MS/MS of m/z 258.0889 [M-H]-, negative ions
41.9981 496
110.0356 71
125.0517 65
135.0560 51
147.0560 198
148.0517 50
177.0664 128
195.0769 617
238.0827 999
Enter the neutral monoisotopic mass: 259.0968
Which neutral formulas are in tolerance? C13H13N3O3 (+1.9 ppm), C10H14FN3O4 (-2.5 ppm), C11H18NO4P (-4.5 ppm), C9H17F3NO2P (+4.9 ppm); 10 CHNOPSFCl formulas within 5 ppm
Give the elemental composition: C10H14FN3O4
Is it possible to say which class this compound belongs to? Pyrimidine 2-deoxyribonucleosides
Annotated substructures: alcohol; pyrimidine
Q: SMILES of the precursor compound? n1c(N)ccn(C2OC(CO)C(O)C2(C)F)c1=O
Which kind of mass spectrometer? Orbitrap ID-X
Energy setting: NCE 20%
